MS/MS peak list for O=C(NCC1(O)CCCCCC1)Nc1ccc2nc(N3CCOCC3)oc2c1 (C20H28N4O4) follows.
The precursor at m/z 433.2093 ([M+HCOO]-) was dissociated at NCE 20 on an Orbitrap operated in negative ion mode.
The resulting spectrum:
mass/charge I
41.998 0.02
44.998 0.09
168.102 1.00
218.093 0.03
387.203 0.31
